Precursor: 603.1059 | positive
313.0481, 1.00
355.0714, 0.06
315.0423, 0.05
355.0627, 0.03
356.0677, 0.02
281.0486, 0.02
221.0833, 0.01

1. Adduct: [2M+Na]+
2. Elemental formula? C11H10N6O2S
3. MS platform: Bruker timsTOF Pro 2
4. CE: 20 eV
5. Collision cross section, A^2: 230.8
